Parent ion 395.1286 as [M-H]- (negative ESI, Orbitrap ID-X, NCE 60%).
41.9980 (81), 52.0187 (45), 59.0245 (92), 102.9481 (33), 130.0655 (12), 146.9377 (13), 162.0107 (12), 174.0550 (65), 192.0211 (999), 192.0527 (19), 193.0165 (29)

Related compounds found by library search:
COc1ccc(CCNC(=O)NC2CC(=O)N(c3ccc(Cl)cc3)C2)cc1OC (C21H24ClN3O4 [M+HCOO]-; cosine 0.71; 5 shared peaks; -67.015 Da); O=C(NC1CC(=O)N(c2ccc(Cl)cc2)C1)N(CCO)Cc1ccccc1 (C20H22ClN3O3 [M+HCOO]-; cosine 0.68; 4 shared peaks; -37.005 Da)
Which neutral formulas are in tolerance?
C10H26ClFN6O5S (+0.2 ppm), C21H21ClN4O2 (+1.4 ppm), C11H22ClFN10OS (-3.2 ppm), C12H25F4N4O2PS (-3.3 ppm), C15H23ClF2N4O4 (-4.3 ppm); 81 CHNOPSFCl formulas within 5 ppm
Which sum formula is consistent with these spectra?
C21H21ClN4O2
Interpreted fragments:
59.0245 CH3N2O-, 52.0187 C3H2N-, 41.9980 CNO-
m/z 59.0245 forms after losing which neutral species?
C20H17ClN2O
Any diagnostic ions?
41.9980 = cyanate
SMILES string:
C1C(NC(=O)NCc2ccc3[nH]c(C)cc3c2)CC(=O)N1c1ccc(Cl)cc1
